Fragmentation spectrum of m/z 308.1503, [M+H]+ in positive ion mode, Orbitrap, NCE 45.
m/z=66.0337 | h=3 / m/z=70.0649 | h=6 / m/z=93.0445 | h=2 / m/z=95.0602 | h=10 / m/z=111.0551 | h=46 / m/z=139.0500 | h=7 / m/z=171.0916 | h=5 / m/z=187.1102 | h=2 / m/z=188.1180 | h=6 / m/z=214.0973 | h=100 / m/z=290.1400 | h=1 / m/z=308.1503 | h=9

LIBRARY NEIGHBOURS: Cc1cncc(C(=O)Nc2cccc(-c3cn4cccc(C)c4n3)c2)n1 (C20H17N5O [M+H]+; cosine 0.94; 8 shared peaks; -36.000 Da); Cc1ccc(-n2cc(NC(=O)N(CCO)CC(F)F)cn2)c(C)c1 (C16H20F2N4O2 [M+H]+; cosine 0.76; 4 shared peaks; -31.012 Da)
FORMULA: C17H17N5O
FRAGMENTS: 214.0973 C12H12N3O+, 188.1180 C11H14N3+, 171.0916 C11H11N2+, 95.0602 C5H7N2+
SMILES: Cc1cnc(C(=O)Nc2cccc(-c3nc(C)c(C)[nH]3)c2)cn1
